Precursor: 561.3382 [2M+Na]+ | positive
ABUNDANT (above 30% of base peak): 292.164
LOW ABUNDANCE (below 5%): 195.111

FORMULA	C13H23N3O3
PRECURSOR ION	C26H46N6NaO6+
SMILES	C(=O)(NCC1CCC(C)(C)O1)NC1CC(=O)N(C)C1
INSTRUMENT	Bruker timsTOF Pro 2
COLLISION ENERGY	20/40/60 eV combined
CCS	237.4
